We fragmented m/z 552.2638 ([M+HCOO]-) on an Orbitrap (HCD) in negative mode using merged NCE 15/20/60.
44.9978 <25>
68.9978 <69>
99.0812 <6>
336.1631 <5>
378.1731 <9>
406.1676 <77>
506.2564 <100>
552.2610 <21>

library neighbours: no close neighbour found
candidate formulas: C27H41NO6S (+0.3 ppm), C17H37ClF3N9O3 (-0.8 ppm), C20H44ClF2N5OS2 (+2.4 ppm), C28H42FNO2S2 (+3.0 ppm); 88 CHNOPSFCl formulas within 5 ppm
formula: C27H41NO6S
fragments: 506.2564 C27H40NO6S-
neutral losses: CH2O2 (formic acid from the adduct) to 506.2564
class: Macrolides and analogues / Epothilones and analogues
groups: lactone, ketone, alcohol, thiazole, epoxide
smiles: O=C1C(C)C(O)C(C)CCCC2(C)OC2CC(C(C)=Cc2csc(C)n2)OC(=O)CC(O)C1(C)C
name: Epothilone B
main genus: Sorangium
